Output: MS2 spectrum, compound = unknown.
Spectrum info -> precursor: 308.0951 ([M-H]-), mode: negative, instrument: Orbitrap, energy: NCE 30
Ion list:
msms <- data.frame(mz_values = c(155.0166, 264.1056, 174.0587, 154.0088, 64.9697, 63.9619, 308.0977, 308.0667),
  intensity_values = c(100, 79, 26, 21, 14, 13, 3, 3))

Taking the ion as [M-H]-, the neutral mass is 308.0951 + 1.0073 = 309.1024 Da.
The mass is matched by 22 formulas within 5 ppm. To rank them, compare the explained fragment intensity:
C15H19NO4S -3.6 ppm, 100%
C13H13F2N5O2 -4.4 ppm, 89%
C9H20N5O3PS -0.2 ppm, 69%
C10H20ClN5O2S -0.8 ppm, 69%
C8H16FN7O3S +1.4 ppm, 69%
Unlike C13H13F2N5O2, C15H19NO4S can explain m/z 64.9697, namely as HO2S-.
We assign C15H19NO4S, which fits the MS/MS peaks best (-3.6 ppm; RDBE = 7).
Annotated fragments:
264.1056 C14H18NO2S-, loss of carbon dioxide (CO2)
174.0587 C7H12NO2S-, loss of C8H6O2
155.0166 C7H7O2S-, loss of C8H11NO2
154.0088 C7H6O2S-, loss of C8H12NO2
64.9697 HO2S-, loss of C15H17NO2
Substructure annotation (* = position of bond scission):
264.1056 *c1ccc(S(=O)(=O)N2CC(C)=CC(C)C2)cc1C
174.0587 *S(=O)(=O)N1CC(C)=CC(C)C1
155.0166 *c1ccc(S(*)(=O)=O)cc1C
154.0088 *c1ccc(S(*)(=O)=O)cc1C
Pretty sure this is CC1=CC(C)CN(S(=O)(=O)c2ccc(C(=O)O)c(C)c2)C1 - formula checks out as C15H19NO4S.
